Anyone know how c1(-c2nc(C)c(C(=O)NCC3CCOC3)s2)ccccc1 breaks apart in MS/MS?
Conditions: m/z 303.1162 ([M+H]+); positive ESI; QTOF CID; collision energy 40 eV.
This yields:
73.0121 4
104.0506 14
121.0113 10
174.0379 17
176.0535 100
202.0329 36
231.0597 6
303.1176 15
